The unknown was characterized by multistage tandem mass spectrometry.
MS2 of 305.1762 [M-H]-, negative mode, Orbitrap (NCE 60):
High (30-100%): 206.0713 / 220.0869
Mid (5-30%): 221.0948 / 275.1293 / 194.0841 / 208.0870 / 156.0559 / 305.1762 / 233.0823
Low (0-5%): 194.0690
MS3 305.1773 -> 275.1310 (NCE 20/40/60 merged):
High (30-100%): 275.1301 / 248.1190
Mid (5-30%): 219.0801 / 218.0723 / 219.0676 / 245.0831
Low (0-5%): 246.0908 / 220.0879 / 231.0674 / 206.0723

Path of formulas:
C19H21N4- -(C2H6)-> C17H15N4-
- State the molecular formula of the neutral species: C19H22N4
- SMILES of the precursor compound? CCCc1cc(NC(C)CC)n2c(nc3ccccc32)c1C#N
